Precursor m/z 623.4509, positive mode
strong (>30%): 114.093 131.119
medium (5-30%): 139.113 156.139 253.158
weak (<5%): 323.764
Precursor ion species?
[2M+H]+
Exact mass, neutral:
311.2209
Which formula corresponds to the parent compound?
C16H29N3O3
List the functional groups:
amide; urea
Give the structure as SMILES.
CCCNC(=O)CCNC(=O)NC1CCCC12CCOCC2
Which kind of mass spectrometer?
Bruker timsTOF Pro 2
CE:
60 eV
CCS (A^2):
249.5
